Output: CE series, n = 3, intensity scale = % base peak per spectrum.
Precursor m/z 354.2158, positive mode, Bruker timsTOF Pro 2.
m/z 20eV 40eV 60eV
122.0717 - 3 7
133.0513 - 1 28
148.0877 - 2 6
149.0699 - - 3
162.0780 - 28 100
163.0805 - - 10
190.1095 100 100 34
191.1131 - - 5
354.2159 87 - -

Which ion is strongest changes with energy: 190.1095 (C9H12N5+) at the low end, 162.0780 (C7H8N5+) at the high end.
Adduct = [M+H]+
Fragments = 190.1095 C9H12N5+, 162.0780 C7H8N5+, 133.0513 C6H5N4+
Formula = C17H23N9
Smiles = Cn1ncc2c(NCCCN3CCN(c4ncccn4)CC3)ncnc21
